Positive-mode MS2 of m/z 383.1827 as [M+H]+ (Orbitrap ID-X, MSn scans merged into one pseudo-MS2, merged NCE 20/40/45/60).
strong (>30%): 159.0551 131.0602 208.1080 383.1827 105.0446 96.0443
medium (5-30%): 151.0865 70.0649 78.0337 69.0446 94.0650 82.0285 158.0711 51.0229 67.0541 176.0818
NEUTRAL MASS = 382.1753
FORMULA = C19H22N6O3
PRECURSOR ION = C19H23N6O3+
FRAGMENTS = 208.1080 C10H14N3O2+; 159.0551 C9H7N2O+; 131.0602 C8H7N2+; 105.0446 C6H5N2+; 96.0443 C5H6NO+; 94.0650 C6H8N+; 78.0337 C5H4N+; 70.0649 C4H8N+
DIAGNOSTIC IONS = 70.0649 = pyrrolinium (proline/pyrrolidine immonium)
GROUPS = amide, pyridine, pyrrolidine, imidazole, pyrimidine
SMILES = n12ccccc1nc(CC(=O)NC1CCN(c3cc(=O)n(C)c(=O)n3C)C1)c2
